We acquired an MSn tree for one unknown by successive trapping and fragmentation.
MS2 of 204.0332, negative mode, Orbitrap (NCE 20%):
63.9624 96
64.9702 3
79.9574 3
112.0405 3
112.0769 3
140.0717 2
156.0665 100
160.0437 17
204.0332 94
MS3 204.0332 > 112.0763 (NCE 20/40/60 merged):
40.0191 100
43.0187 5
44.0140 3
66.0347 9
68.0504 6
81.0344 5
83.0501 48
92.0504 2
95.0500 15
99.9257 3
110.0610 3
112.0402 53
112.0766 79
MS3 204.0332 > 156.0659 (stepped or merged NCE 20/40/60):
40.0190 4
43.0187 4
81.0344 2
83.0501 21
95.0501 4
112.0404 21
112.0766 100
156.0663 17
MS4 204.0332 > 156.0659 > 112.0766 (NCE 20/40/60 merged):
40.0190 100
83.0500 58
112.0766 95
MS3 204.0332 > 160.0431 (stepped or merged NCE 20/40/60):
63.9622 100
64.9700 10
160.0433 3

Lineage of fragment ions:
C7H10NO4S- -(CO3S)-> C6H10NO-
C7H10NO4S- -(OS)-> C7H10NO3- -(CO2)-> C6H10NO-
C7H10NO4S- -(CO2)-> C6H10NO2S-
Question: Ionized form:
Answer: [M-H]-
Question: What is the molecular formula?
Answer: C7H11NO4S
Question: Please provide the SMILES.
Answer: O=C(O)C12CCCN1S(=O)(=O)CC2
